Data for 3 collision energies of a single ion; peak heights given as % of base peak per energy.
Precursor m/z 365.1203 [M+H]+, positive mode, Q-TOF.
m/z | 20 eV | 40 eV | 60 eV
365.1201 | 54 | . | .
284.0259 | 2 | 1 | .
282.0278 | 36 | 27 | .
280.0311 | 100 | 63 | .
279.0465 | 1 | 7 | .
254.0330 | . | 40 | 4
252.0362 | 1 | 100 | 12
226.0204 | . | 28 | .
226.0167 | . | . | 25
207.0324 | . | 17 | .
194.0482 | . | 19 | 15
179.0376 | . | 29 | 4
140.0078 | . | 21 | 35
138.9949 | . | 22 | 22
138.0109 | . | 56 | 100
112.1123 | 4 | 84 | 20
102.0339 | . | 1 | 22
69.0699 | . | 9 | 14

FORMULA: C17H21ClN4OS
SMILES: CC(Sc1nnc(-c2ccccc2Cl)n1C)C(=O)NC1CCCC1
